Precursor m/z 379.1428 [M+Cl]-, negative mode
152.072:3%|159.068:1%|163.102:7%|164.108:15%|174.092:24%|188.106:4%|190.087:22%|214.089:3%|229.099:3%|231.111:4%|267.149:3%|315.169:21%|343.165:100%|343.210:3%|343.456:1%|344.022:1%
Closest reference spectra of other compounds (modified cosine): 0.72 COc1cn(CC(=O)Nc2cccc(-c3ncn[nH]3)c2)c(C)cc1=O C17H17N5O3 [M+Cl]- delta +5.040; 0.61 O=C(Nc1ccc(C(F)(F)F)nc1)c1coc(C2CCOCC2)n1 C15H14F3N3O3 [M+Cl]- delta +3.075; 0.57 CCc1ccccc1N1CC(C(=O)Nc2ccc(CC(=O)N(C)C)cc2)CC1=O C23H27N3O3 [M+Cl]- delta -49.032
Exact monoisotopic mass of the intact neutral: 344.1736
Molecular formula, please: C19H24N2O4
PRECURSOR_FORMULA: C19H24ClN2O4-
Which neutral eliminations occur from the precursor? ClH (hydrogen chloride) to 343.165
Write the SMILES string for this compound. CC(C)(C)c1cccc(NC(=O)c2coc(C3CCOCC3)n2)c1O
Which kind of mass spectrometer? Bruker timsTOF Pro 2
Which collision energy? 20/40/60 eV combined
Collision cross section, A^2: 214.2
